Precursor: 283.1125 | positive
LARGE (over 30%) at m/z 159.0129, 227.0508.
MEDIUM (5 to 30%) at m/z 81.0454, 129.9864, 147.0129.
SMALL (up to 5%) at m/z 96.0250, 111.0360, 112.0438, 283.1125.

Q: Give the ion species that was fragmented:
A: [M+H]+
Q: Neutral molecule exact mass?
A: 282.1048
Q: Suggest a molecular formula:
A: C13H16ClFN4
Q: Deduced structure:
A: CC(C)(C)n1cc(CNc2ncc(F)cc2Cl)cn1
Q: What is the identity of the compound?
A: N-[(1-tert-butyl-1H-pyrazol-4-yl)methyl]-3-chloro-5-fluoropyridin-2-amine
Q: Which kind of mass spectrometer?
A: Bruker timsTOF Pro 2
Q: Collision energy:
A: stepped 20/40/60 eV
Q: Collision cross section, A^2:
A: 166.5
